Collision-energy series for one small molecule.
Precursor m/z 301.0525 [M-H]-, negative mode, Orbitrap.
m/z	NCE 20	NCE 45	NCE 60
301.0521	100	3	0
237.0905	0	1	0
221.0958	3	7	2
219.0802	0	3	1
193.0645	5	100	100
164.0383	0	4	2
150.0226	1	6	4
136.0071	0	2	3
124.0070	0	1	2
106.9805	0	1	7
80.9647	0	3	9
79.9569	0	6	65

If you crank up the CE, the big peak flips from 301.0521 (C8H17N2O6S2-) to 193.0645 (C6H13N2O3S-).
Formula	C8H18N2O6S2
Smiles	O=S(=O)(O)CCN1CCN(CCS(=O)(=O)O)CC1
Name	PIPES
